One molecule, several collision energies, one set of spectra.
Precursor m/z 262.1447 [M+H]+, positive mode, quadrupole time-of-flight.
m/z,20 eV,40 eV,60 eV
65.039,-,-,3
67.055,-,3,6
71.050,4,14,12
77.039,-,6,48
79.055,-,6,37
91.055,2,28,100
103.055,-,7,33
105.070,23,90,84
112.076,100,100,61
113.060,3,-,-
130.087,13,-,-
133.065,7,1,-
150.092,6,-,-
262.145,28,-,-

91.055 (C7H7+) becomes the base peak at high energy, while 112.076 (C6H10NO+) holds that role at low energy.
1. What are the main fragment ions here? 130.087 C6H12NO2+; 112.076 C6H10NO+; 105.070 C8H9+; 103.055 C8H7+; 91.055 C7H7+; 79.055 C6H7+; 77.039 C6H5+; 71.050 C4H7O+
2. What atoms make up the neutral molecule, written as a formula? C15H19NO3
3. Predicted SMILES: O=C(O)CC1CC(NC(=O)CCc2ccccc2)C1
4. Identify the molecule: 2-[3-(3-phenylpropanamido)cyclobutyl]acetic acid
